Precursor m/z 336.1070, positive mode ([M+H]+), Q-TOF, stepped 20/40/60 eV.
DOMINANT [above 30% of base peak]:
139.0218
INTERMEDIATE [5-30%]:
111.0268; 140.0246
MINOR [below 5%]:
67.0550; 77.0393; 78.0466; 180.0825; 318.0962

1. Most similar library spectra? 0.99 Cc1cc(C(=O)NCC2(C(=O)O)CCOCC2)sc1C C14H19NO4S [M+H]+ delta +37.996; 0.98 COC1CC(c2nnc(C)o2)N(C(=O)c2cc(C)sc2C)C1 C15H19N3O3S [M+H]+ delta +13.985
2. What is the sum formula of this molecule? C17H18FNO3S
3. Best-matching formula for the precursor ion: C17H19FNO3S+
4. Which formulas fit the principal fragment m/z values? 111.0268 C6H7S+
5. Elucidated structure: Cc1cc(C(=O)NCC(Cc2cccc(F)c2)C(=O)O)c(C)s1
